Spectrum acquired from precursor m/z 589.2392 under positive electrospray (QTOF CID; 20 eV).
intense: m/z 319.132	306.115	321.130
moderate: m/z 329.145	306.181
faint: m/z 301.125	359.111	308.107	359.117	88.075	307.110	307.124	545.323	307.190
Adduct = [2M+Na]+
Formula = C14H21NO3S
Precursor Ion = C28H42N2NaO6S2+
Fragments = 88.075 C4H10NO+
Groups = amide, methoxy, benzene ring
Smiles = CCCNC(=O)C(C)S(=O)Cc1cccc(OC)c1
